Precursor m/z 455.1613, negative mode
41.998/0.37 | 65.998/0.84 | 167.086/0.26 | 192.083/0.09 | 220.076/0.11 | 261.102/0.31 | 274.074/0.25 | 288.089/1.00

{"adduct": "[M-H]-", "formula": "C27H24N2O5", "fragments": "261.102 C17H13N2O-, 167.086 C13H11-, 65.998 C3NO-, 41.998 CNO-", "diagnostic_ions": "41.998 = cyanate", "smiles": "Cc1noc(-c2ccc(-c3ccc(CC(=O)O)cc3)cc2)c1NC(=O)OC(C)c1ccccc1", "instrument": "Orbitrap ID-X", "collision_energy": "NCE 60"}
